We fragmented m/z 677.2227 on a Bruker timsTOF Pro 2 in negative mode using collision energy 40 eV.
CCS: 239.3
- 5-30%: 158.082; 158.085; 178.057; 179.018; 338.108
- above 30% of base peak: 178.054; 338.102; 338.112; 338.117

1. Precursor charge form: [2M-H]-
2. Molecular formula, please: C16H21NO5S
3. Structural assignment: COC1(C(=O)O)CCCN(S(=O)(=O)C2Cc3ccccc3C2)C1
